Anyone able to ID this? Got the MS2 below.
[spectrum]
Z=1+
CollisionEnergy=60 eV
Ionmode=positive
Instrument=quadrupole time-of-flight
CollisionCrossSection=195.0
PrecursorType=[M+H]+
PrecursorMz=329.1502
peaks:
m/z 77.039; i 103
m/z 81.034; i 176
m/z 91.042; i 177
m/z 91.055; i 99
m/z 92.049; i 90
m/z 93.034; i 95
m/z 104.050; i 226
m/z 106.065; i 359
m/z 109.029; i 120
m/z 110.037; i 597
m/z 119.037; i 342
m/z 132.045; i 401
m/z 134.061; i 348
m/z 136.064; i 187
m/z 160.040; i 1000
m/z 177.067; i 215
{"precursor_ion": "C18H21N2O4+", "fragments": "160.040 C9H6NO2+, 134.061 C8H8NO+, 132.045 C8H6NO+, 110.037 C6H6O2+, 106.065 C7H8N+", "formula": "C18H20N2O4", "smiles": "CCCOc1ccc(OCC(=O)Nc2ccc(C(N)=O)cc2)cc1"}
